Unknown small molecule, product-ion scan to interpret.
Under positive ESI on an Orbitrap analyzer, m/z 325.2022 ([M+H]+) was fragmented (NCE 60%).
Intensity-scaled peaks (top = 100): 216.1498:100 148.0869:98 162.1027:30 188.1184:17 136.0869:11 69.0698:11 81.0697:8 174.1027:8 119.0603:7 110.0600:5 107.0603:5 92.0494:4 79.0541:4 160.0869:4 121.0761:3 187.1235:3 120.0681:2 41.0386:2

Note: [M+H]+ assumed; M = 325.2022 - 1.0073 = 324.1949 Da.
Neutral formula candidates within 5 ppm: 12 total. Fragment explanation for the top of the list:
C19H24N4O -0.3 ppm, 99%
C9H22F2N10O +1.0 ppm, 49%
C11H26ClFN8 -1.2 ppm, 38%
C16H25FN4O2 -3.8 ppm, 99%
C12H21FN10 +4.5 ppm, 98%
Candidates C19H24N4O and C16H25FN4O2 share identical fragment coverage; final call C19H24N4O (-0.3 ppm, RDBE 10).
Assign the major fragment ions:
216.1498 C13H18N3+, loss of C6H7NO
188.1184 C11H14N3+, loss of C8H11NO
162.1027 C9H12N3+, loss of C10H13NO
148.0869 C8H10N3+, loss of C11H15NO
136.0869 C7H10N3+, loss of C12H15NO
81.0697 C6H9+, loss of C13H16N4O
69.0698 C5H9+, loss of C14H16N4O
Bond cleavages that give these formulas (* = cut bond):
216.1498 *CC1CCN(c2ncnc3c2CCC3)CC1
188.1184 *CCN(CC*)c1ncnc2c1CCC2
136.0869 *N(*)c1ncnc2c1CCC2
Spectrum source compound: Cc1cccnc1OCC1CCN(c2ncnc3c2CCC3)CC1, C19H24N4O.
